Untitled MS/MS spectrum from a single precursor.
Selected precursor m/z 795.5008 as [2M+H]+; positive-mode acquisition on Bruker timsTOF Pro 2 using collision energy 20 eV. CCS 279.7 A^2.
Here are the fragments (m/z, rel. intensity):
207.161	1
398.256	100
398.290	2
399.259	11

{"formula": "C22H31N5O2", "smiles": "CCOc1ccccc1CCNC(=O)N1CCCCC1c1nnc2n1CCCC2"}
